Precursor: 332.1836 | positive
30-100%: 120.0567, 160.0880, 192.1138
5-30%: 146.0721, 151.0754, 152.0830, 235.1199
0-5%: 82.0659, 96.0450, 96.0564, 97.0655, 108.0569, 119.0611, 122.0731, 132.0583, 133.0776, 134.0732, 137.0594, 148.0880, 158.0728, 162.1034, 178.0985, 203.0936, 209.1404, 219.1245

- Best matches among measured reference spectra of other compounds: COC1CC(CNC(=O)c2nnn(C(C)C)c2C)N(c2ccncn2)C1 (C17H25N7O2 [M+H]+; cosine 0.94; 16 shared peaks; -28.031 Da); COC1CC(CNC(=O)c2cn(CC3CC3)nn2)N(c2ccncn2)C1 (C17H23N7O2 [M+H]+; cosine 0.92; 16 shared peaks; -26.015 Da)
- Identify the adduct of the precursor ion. [M+H]+
- Provide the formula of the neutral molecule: C15H21N7O2
- Assign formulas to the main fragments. 192.1138 C10H14N3O+, 160.0880 C9H10N3+, 120.0567 C6H6N3+
- IHD? 9
- Annotated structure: CCn1cc(C(=O)NCC2CC(OC)CN2c2ccncn2)nn1
- Name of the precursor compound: 1-ethyl-N-{[(2S,4S)-4-methoxy-1-(pyrimidin-4-yl)pyrrolidin-2-yl]methyl}-1H-1,2,3-triazole-4-carboxamide
- Which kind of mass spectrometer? Bruker timsTOF Pro 2
- Which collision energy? 40 eV
- CCS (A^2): 181.7
